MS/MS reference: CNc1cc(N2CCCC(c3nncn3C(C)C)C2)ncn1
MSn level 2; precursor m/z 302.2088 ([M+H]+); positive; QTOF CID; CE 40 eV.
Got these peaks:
108.0565 / 36 = C5H6N3+, 109.0772 / 35 = C6H9N2+, 121.0643 / 38 = C6H7N3+, 122.0716 / 31 = C6H8N3+, 125.0829 / 280 = C5H9N4+
136.0876 / 999 = C7H10N3+, 151.0984 / 51 = C7H11N4+, 163.0984 / 45 = C8H11N4+, 191.1297 / 158 = C10H15N4+, 260.1628 / 385 = C12H18N7+
302.2095 / 38 = C15H24N7+
CCS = 172.6
